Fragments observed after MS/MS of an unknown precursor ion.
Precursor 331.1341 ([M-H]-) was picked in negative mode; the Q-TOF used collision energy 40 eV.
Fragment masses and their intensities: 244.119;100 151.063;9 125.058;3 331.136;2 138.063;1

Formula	C15H20N6OS
Smiles	C1CN(Cc2ccccn2)CCN1C(=O)Nc1nnc(CC)s1
